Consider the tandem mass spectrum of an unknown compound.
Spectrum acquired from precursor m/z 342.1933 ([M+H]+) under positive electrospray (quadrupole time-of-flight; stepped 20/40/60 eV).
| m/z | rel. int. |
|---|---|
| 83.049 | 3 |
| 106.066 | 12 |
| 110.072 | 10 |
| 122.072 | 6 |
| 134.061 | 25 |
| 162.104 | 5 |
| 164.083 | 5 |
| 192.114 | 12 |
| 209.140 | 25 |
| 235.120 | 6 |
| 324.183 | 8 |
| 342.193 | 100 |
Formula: C18H23N5O2
Groups: amide; aniline nitrogen; pyridine; pyrimidine
Smiles: Cc1nccc(NC2COCCC2NC(=O)Cc2cccnc2C)n1
